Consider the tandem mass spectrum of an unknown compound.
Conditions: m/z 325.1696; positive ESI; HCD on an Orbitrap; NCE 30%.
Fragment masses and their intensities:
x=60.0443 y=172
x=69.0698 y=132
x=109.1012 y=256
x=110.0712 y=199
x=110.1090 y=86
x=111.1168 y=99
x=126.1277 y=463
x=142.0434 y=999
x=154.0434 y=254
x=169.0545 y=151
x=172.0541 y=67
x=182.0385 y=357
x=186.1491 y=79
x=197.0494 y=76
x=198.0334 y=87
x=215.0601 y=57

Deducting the [M+H]+ adduct from the precursor gives 325.1696 - 1.0073 = 324.1623 Da.
Entry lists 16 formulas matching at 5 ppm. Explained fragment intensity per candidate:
C15H24N4O2S +1.0 ppm, 98%
C10H25ClN8S +3.6 ppm, 77%
C12H22F2N4O4 +4.4 ppm, 96%
C15H24N4O2S is favoured by the fragmentation data (+1.0 ppm; RDBE 6).
My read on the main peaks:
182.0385 C7H8N3OS+, loss of C8H17NO
154.0434 C6H8N3S+, loss of C9H17NO2
142.0434 C5H8N3S+, loss of C10H17NO2
126.1277 C8H16N+, loss of C7H9N3O2S
109.1012 C8H13+, loss of C7H12N4O2S
Solution: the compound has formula C15H24N4O2S and SMILES CC1CCCC(NC(=O)C[S+]([O-])c2n[nH]c(C3CC3)n2)C1C.
